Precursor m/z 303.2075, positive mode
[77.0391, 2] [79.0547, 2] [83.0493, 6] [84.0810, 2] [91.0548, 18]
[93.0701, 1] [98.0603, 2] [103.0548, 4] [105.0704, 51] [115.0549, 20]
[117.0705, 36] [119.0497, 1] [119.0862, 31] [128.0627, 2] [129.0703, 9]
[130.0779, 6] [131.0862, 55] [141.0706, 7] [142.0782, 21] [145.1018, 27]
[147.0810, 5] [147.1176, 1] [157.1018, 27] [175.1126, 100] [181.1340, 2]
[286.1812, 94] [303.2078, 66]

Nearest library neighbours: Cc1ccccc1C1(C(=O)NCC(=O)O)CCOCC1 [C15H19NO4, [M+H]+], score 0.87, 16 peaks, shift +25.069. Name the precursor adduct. [M+H]+. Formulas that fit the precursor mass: C18H26N2O2 (+2.6 ppm), C13H27ClN6 (+5.5 ppm), C15H30N2O2S (-8.5 ppm), C13H24F2N6 (-9.4 ppm); 11 CHNOPSFCl formulas within 10 ppm. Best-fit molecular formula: C18H26N2O2. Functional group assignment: amide; primary amine; benzene ring. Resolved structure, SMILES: Cc1ccccc1C1(C(=O)NCC2CC(N)C2)CCOCC1. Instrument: Bruker timsTOF Pro 2. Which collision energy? 20/40/60 eV combined. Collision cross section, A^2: 171.0.
